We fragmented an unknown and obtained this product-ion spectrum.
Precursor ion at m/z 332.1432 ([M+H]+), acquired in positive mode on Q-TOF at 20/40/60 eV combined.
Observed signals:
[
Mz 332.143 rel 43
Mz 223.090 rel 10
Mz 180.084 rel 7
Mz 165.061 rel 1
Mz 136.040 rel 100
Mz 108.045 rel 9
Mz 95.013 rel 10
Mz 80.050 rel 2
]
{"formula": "C17H21N3O2S", "smiles": "CCc1csc(C2CCCN(C(=O)c3ccc(=O)n(C)c3)C2)n1"}
